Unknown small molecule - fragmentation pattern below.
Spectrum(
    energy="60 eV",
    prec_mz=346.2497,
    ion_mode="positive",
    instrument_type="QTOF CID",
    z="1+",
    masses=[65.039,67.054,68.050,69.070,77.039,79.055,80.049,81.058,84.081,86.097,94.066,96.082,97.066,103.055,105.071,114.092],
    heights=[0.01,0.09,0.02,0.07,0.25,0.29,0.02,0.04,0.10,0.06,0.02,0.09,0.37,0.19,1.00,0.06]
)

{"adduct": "[M+H]+", "precursor_ion": "C20H32N3O2+", "fragments": "105.071 C8H9+; 103.055 C8H7+; 97.066 C6H9O+; 96.082 C6H10N+; 84.081 C5H10N+; 79.055 C6H7+; 77.039 C6H5+; 67.054 C5H7+", "formula": "C20H31N3O2", "groups": "secondary amine; urea; benzene ring", "smiles": "CC(NC1(CNC(=O)NC(C)C2CC2)CCOCC1)c1ccccc1"}
